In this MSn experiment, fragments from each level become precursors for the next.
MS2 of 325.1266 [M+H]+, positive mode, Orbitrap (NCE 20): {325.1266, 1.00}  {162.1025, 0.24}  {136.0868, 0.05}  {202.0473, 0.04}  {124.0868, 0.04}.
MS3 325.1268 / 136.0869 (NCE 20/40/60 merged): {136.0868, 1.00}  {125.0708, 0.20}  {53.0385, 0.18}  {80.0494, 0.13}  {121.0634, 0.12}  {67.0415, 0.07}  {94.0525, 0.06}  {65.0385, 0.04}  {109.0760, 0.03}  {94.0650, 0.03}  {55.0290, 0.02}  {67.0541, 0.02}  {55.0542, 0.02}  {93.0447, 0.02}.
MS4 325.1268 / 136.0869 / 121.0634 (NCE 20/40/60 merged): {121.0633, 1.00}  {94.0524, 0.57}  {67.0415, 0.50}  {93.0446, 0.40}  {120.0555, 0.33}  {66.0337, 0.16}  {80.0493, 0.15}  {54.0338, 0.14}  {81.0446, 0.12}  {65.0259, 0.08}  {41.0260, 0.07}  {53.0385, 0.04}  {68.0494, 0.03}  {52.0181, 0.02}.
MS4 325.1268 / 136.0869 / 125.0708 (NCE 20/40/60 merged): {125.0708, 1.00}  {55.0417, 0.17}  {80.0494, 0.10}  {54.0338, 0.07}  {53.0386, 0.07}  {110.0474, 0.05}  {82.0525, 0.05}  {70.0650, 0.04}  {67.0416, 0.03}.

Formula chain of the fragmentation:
C15H16F3N4O+, minus C8H6F3NO gives C7H10N3+, minus CH3 gives C6H7N3+
formula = C15H15F3N4O
smiles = CCc1cnc(N2CC(Oc3ccnc(C(F)(F)F)c3)C2)nc1
